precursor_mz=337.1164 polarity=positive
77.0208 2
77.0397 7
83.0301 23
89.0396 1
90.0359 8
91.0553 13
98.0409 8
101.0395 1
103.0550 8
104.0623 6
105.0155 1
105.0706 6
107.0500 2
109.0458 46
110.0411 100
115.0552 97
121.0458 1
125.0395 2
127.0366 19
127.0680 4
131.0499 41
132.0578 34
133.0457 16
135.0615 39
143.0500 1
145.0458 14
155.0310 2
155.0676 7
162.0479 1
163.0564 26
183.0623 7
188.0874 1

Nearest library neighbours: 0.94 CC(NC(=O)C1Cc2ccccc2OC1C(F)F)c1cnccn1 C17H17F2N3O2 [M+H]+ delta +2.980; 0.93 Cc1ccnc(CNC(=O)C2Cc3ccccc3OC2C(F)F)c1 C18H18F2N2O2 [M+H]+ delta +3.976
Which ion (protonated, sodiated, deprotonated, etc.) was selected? [M+H]+
Formula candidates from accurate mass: C18H19F2O2P (+0.2 ppm), C10H15F3N8S (-0.4 ppm), C17H15F3N2O2 (+1.7 ppm); 81 CHNOPSFCl formulas within 10 ppm
Which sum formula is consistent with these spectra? C17H15F3N2O2
Annotate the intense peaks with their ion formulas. 133.0457 C6H7F2O+; 110.0411 C3H6F2NO+; 109.0458 C4H7F2O+; 104.0623 C8H8+; 83.0301 C2H5F2O+
Rings/DBs: 10
What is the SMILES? O=C(NCc1ncccc1F)C1Cc2ccccc2OC1C(F)F
Which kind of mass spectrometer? Bruker timsTOF Pro 2
CE: 60 eV
Collision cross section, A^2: 171.8
